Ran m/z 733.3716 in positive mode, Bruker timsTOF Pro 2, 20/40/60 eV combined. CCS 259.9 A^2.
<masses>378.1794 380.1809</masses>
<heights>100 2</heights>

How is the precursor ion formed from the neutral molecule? [2M+Na]+
Which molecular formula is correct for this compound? C20H25N3O3
What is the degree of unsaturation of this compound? 10
